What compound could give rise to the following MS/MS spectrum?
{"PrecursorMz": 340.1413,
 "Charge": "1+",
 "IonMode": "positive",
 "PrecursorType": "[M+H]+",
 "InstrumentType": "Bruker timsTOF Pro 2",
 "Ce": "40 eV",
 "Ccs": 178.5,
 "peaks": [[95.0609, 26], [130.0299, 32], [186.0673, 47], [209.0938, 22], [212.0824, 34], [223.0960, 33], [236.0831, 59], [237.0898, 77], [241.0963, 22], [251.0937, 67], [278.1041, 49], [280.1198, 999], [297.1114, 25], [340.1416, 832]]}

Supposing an [M+H]+ ion, M works out to 340.1413 - 1.0073 = 339.1340 Da.
Within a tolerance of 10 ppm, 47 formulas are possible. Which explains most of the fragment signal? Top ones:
C17H17N5O3 +2.6 ppm, 100%
C11H18N9O2P +5.6 ppm, 100%
C12H23F2N5S2 -6.7 ppm, 100%
Candidate C17H17N5O3 preferred (+2.6 ppm, RDBE 12); candidates such as C11H18N9O2P achieve the same coverage only with more heteroatom kinds.
Identify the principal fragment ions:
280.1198 C15H14N5O+, loss of C2H4O2
278.1041 C15H12N5O+, loss of C2H6O2
251.0937 C14H11N4O+, loss of C3H7NO2
130.0299 C8H4NO+, loss of C9H14N4O2
All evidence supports C17H17N5O3 with the connectivity c12ccccc1c(=O)n(C)nc2-c1nnc2n1CCC(C(=O)OC)C2.
Positional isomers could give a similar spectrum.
